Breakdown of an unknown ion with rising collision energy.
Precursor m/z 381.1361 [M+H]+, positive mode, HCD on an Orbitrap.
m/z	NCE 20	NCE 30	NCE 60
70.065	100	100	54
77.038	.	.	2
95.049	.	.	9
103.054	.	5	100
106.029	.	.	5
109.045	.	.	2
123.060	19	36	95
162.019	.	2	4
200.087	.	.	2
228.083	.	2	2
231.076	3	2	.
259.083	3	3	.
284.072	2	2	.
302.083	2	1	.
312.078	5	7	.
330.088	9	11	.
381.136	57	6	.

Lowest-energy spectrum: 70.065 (C4H8N+) on top. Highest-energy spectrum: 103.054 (C8H7+) on top.
1. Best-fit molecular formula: C20H17FN4O3
2. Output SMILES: O=C1c2cc3nnn(CCc4cccc(F)c4)c(=O)c3cc2OCN1C1CC1
3. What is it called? Tulrampator
